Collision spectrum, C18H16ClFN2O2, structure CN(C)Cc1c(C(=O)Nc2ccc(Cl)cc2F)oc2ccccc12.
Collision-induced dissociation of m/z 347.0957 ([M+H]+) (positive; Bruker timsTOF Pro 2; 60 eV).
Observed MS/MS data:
(77.039 21) (91.055 24) (102.047 33) (103.055 33) (128.991 33) (131.050 24) (135.995 28) (156.002 100) (164.002 16) (183.997 54) (211.079 17) (219.068 20) (238.067 64) (254.038 14)
